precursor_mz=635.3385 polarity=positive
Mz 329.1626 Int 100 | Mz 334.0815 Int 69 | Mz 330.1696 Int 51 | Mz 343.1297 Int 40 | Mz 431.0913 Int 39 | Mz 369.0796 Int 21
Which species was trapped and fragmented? [2M+Na]+
Top-ranked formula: C17H23FN2O2
Composition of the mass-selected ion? C34H46F2N4NaO4+
MS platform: Bruker timsTOF Pro 2
Energy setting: 20 eV
CCS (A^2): 234.1
